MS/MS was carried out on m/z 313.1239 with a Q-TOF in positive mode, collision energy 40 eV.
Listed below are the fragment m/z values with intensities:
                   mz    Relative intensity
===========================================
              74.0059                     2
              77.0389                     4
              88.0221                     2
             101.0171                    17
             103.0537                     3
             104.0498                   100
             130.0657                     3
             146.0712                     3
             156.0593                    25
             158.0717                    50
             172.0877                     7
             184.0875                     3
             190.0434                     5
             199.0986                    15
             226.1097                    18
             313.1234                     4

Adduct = [M+H]+
Formula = C15H16N6S
Smiles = C1CN(c2nc(CC)ns2)Cc2nnc(-c3ccccc3)n21
